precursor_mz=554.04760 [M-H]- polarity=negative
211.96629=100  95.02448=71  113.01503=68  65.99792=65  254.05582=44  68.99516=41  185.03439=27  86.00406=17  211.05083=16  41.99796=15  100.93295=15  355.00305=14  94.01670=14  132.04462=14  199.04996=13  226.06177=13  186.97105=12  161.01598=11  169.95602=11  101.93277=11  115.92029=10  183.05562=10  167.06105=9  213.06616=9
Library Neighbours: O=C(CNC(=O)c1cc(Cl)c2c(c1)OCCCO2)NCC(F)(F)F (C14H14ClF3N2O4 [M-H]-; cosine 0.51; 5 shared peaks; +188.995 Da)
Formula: C22H17Cl2F6N3O3
Fragments: 167.06105 C11H7N2-; 95.02448 C4H3N2O-; 68.99516 CF3-; 65.99792 C3NO-; 41.99796 CNO-
Diagnostic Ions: 41.99796 = cyanate
Name: Fluralaner
Smiles: Cc1cc(C2=NOC(c3cc(Cl)cc(Cl)c3)(C(F)(F)F)C2)ccc1C(=O)NCC(=O)NCC(F)(F)F
Instrument: Orbitrap ID-X
Collision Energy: NCE 60
